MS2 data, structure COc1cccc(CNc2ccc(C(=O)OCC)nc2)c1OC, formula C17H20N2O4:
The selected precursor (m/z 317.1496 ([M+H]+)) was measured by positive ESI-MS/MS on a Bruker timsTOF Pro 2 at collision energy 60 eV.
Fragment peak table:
136.0523 [100]
135.0446 [69]
91.0544 [33]
211.0872 [14]
196.0635 [8]
197.0711 [5]
168.0691 [4]
169.0760 [4]
Collision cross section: 178.8
